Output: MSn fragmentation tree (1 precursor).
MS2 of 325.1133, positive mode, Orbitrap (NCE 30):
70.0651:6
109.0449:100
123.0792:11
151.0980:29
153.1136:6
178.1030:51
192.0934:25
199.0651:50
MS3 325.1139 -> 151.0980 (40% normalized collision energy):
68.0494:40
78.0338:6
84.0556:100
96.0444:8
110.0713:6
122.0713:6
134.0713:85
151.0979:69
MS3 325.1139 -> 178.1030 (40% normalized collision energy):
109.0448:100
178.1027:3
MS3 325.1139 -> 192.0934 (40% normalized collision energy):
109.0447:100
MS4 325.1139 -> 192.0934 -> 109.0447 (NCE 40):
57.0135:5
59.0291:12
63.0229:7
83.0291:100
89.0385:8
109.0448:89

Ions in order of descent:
C14H18FN4O2S+ -(C7H7FO2S)-> C7H11N4+
1. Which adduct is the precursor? [M+H]+
2. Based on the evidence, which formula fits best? C14H17FN4O2S
3. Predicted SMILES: c1(C)nc(C2CCCN2S(=O)(=O)Cc2cccc(F)c2)n[nH]1
4. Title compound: 3-{1-[(3-FLUOROPHENYL)METHANESULFONYL]PYRROLIDIN-2-YL}-5-METHYL-4H-1,2,4-TRIAZOLE
